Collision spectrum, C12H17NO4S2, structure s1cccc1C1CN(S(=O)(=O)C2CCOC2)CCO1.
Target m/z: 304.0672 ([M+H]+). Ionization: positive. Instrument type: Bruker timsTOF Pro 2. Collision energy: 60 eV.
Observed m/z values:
97.010:0.724
98.094:0.085
109.011:1.000
138.037:0.762
164.051:0.990
171.101:0.733
210.107:0.074
CCS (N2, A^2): 160.7
